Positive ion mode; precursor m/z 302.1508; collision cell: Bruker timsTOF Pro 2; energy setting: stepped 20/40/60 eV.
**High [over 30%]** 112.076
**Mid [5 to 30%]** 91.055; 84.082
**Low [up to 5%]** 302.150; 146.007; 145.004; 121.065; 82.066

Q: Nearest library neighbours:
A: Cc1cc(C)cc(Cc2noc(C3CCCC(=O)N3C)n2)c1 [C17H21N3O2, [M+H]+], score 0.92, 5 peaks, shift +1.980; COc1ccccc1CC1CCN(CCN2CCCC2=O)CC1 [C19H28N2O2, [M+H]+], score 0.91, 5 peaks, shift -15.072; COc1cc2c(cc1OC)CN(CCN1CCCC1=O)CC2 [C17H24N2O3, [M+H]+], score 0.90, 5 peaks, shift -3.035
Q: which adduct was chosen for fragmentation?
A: [M+H]+
Q: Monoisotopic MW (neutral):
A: 301.1426
Q: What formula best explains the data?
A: C16H19N3O3
Q: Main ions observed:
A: 112.076 C6H10NO+, 91.055 C7H7+, 84.082 C5H10N+
Q: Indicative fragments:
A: 91.055 = benzyl/tropylium, 84.082 = tetrahydropyridinium (piperidine type)
Q: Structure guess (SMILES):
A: COc1ccccc1Cc1noc(C2CCCC(=O)N2C)n1
